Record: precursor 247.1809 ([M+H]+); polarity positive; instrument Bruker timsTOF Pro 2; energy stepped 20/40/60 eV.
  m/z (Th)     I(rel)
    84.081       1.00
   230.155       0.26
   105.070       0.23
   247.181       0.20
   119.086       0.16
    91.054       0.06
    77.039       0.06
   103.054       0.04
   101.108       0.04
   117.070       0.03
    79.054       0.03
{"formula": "C15H22N2O", "groups": "amide, primary amine, benzene ring, piperidine", "smiles": "Cc1ccccc1CCC(=O)N1CCCC(N)C1"}
